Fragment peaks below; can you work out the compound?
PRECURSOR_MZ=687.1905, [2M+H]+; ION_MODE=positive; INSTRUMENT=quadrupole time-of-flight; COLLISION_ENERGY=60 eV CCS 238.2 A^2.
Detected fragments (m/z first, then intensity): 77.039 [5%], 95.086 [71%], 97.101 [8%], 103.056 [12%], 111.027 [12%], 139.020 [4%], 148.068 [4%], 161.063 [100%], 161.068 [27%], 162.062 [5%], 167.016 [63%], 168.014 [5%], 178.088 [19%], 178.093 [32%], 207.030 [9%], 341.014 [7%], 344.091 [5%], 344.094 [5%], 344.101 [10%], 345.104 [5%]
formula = C15H21NO4S2
smiles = CC(NC1CS(=O)(=O)c2ccccc21)C1CCS(=O)(=O)CC1
